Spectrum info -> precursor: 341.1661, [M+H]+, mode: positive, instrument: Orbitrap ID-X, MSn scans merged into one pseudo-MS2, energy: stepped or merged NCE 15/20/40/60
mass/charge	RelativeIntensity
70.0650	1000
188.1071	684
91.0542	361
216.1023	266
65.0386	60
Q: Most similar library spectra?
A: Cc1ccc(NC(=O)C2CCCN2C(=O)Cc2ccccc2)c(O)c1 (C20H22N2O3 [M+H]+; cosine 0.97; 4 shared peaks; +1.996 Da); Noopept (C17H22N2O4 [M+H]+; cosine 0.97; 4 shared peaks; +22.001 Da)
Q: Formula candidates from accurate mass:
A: C20H21FN2O2 (+0.3 ppm), C10H19F3N8O2 (+1.5 ppm), C15H22ClFN6 (+2.9 ppm); 23 CHNOPSFCl formulas within 5 ppm
Q: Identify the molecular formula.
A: C20H21FN2O2
Q: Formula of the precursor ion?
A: C20H22FN2O2+
Q: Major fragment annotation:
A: 216.1023 C13H14NO2+, 188.1071 C12H14NO+, 91.0542 C7H7+, 70.0650 C4H8N+, 65.0386 C5H5+
Q: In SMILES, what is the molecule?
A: Cc1ccc(F)cc1NC(=O)C1CCCN1C(=O)Cc1ccccc1
